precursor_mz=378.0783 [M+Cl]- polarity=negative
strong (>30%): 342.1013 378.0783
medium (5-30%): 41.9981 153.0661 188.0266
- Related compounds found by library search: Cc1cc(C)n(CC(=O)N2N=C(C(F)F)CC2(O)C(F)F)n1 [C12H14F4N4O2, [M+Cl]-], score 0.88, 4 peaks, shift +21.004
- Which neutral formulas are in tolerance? C18H18ClN3O2 (+0.4 ppm), C17H18N3O3P (+0.9 ppm), C9H19F5N3O3P (+1.4 ppm), C15H19ClFN3O3 (-2.9 ppm); 34 CHNOPSFCl formulas within 5 ppm
- Which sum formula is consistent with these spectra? C18H18ClN3O2
- Main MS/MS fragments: 342.1013 C18H17ClN3O2-, 188.0266 C11H7ClN-, 41.9981 CNO-
- Any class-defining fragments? 41.9981 = cyanate
- Propose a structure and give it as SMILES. C1(CNC(=O)CNC(=O)c2cncc(-c3ccc(Cl)cc3)c2)CC1
- Best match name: 2-{[5-(4-chlorophenyl)pyridin-3-yl]formamido}-N-(cyclopropylmethyl)acetamide
- Instrument: Orbitrap ID-X
- Which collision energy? stepped or merged NCE 15/20/60
